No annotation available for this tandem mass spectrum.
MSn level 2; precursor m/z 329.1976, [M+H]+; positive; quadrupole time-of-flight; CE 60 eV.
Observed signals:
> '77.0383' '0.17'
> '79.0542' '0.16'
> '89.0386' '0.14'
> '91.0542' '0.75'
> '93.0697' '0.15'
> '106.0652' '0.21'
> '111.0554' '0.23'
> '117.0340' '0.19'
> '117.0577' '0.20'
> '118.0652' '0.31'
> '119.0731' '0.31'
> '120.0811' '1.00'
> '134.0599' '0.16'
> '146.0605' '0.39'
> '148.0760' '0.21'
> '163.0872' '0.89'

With [M+H]+ as the ion type, we get M = 329.1976 - 1.0073 = 328.1903.
10 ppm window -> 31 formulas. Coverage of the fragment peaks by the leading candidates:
C18H24N4O2 +1.2 ppm, 100%
C13H25ClN8 +3.8 ppm, 93%
C11H21FN10O +5.9 ppm, 100%
Rather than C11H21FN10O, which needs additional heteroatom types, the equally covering C18H24N4O2 is selected (+1.2 ppm, RDBE 9).
Candidate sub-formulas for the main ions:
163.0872 C9H11N2O+, loss of C9H14N2O
148.0760 C9H10NO+, loss of C9H15N3O
146.0605 C9H8NO+, loss of C9H17N3O
120.0811 C8H10N+, loss of C10H15N3O2
119.0731 C8H9N+, loss of C10H16N3O2
118.0652 C8H8N+, loss of C10H17N3O2
111.0554 C5H7N2O+, loss of C13H18N2O
106.0652 C7H8N+, loss of C11H17N3O2
91.0542 C7H7+, loss of C11H18N4O2
Pretty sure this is CCC(C)NC(=O)c1ccc(NCc2nnc(C3CC3)o2)c(C)c1 - formula checks out as C18H24N4O2.
